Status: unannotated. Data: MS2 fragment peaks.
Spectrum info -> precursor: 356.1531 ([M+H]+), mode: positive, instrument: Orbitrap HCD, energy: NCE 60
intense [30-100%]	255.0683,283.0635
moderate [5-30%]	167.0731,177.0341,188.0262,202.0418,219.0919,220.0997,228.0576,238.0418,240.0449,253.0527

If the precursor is [M+H]+, then M = 356.1531 - 1.0073 = 355.1458 Da.
Elemental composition C20H22ClN3O (+1.9 ppm, RDBE 11), picked from 28 formulas within 5 ppm.
What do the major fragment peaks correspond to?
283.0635 C16H12ClN2O+, loss of diethylamine (C4H11N)
255.0683 C15H12ClN2+, loss of C5H11NO
253.0527 C15H10ClN2+, loss of C5H13NO
238.0418 C15H9ClN+, loss of C5H14N2O
220.0997 C15H12N2+, loss of C5H11ClNO
219.0919 C15H11N2+, loss of C5H12ClNO
Each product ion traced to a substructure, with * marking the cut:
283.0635 *Cc1cc(Nc2ccnc3cc(Cl)ccc23)ccc1O
255.0683 *c1ccc(Nc2ccnc3cc(Cl)ccc23)cc1*
253.0527 *c1ccc(Nc2ccnc3cc(Cl)ccc23)cc1*
Which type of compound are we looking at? Aminoquinolines and derivatives
Solution: amodiaquine (C20H22ClN3O), SMILES CCN(CC)Cc1cc(Nc2ccnc3cc(Cl)ccc23)ccc1O.
